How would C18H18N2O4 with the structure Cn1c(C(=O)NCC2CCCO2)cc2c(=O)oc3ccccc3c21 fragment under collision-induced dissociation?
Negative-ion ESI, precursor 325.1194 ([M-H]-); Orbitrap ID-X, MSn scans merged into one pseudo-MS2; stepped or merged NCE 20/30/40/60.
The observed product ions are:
strong (>30%): 170.0610 198.0557
medium (5-30%): 155.0378 183.0324 196.0402 325.1203
weak (<5%): 143.0502 168.0457 197.0477 242.0454
